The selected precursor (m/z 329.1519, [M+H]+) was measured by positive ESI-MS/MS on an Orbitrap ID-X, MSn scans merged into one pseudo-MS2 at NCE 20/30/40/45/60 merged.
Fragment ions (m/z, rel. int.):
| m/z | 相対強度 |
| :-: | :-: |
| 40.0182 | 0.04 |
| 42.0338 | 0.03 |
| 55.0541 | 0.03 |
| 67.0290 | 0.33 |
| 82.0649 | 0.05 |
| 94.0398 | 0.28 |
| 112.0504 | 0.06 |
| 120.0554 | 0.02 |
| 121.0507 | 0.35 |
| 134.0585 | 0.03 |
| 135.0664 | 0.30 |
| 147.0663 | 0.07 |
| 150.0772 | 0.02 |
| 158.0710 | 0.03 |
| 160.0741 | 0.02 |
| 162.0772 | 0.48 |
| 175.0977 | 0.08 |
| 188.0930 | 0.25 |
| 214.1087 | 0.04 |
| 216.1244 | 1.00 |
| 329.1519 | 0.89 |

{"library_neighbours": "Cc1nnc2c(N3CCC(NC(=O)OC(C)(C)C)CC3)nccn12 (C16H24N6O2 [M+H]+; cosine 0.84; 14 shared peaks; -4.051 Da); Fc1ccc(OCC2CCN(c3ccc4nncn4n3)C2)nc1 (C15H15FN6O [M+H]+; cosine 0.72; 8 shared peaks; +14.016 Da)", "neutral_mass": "328.1448", "formula": "C16H17FN6O", "fragments": "216.1244 C11H14N5+, 188.0930 C9H10N5+, 175.0977 C9H11N4+, 162.0772 C7H8N5+, 147.0663 C7H7N4+, 135.0664 C6H7N4+, 121.0507 C5H5N4+, 82.0649 C5H8N+", "rdbe": "11", "smiles": "Cc1nnc2c(N3CCC(COc4ccc(F)cn4)C3)nccn12"}
